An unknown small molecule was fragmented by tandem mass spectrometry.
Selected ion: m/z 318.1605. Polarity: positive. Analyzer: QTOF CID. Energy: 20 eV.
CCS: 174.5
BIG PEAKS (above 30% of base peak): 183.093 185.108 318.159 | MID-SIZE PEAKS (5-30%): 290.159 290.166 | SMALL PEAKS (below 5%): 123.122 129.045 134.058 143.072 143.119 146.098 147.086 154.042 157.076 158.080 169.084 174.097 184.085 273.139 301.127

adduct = [M+H-CH3OH]+
neutral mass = 349.1790
precursor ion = C20H20N3O+
fragments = 290.166 C19H20N3+, 185.108 C12H13N2+, 183.093 C12H11N2+
neutral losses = CO (carbon monoxide) to 290.166
formula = C21H23N3O2
rdbe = 12
groups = amide, methoxy, aniline nitrogen, nitrile, benzene ring, piperidine
smiles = COC(C(=O)NC1CCN(c2ccccc2C#N)CC1)c1ccccc1
